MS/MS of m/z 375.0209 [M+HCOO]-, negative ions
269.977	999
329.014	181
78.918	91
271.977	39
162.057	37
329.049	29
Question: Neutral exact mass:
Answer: 330.0215
Question: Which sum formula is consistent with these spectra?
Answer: C12H15BrN2O4
Question: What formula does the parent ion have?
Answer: C13H16BrN2O6-
Question: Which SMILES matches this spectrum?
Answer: NC(=O)CC1(O)CCCN(C(=O)c2cc(Br)co2)C1
Question: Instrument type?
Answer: Bruker timsTOF Pro 2
Question: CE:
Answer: 20 eV
Question: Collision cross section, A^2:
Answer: 172.3
